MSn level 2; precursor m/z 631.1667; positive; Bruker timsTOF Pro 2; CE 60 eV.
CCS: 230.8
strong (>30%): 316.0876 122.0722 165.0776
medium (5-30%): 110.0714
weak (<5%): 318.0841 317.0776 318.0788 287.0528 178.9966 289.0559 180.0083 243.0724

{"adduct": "[2M+H]+", "formula": "C14H13N5O2S", "name": "N-({5H,6H,7H-pyrrolo[2,1-c][1,2,4]triazol-3-yl}methyl)-5-(thiophen-2-yl)-1,2-oxazole-3-carboxamide", "smiles": "O=C(NCc1nnc2n1CCC2)c1cc(-c2cccs2)on1"}
